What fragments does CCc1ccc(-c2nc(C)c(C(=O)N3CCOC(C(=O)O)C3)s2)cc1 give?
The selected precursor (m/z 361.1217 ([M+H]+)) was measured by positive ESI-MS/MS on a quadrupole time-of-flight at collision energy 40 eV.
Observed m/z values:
361.1218, 100% [C18H21N2O4S+]
333.1274, 82% [C17H21N2O3S+]
230.0639, 84% [C13H12NOS+]
229.0803, 12% [C13H13N2S+]
204.0851, 58% [C12H14NS+]
202.0694, 27% [C12H12NS+]
149.0428, 76%
132.0817, 20%
CCS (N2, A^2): 187.7
